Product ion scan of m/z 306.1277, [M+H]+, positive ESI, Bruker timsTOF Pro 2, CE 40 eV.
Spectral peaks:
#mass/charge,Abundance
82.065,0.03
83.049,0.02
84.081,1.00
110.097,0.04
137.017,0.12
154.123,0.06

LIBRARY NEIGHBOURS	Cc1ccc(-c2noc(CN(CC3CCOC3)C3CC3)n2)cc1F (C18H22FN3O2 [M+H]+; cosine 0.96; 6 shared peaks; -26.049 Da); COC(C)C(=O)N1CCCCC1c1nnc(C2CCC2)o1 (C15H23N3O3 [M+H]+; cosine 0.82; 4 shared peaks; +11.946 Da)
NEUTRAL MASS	305.1198
FORMULA	C15H19N3O2S
SMILES	n1c(-c2ccsc2)noc1CN(CC1CCOC1)C1CC1
NAME	N-[(oxolan-3-yl)methyl]-N-{[3-(thiophen-3-yl)-1,2,4-oxadiazol-5-yl]methyl}cyclopropanamine
